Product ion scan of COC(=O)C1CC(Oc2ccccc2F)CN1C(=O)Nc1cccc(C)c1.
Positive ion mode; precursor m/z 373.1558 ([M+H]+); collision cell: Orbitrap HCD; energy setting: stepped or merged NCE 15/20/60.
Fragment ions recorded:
W [up to 5%]: 69.0571 [C4H7N+]	128.0704 [C6H10NO2+]	206.0611 [C11H9FNO2+]
M [5 to 30%]: 76.0391	82.0649 [C5H8N+]	115.0540 [C9H7+]	126.0547 [C6H8NO2+]	143.0489 [C10H7O+]	163.0553 [C10H8FO+]	313.1349 [C18H18FN2O2+]	373.1563 [C20H22FN2O4+]
S [over 30%]: 68.0492 [C4H6N+]	180.0818 [C10H11FNO+]	238.0875 [C12H13FNO3+]	240.1031 [C12H15FNO3+]
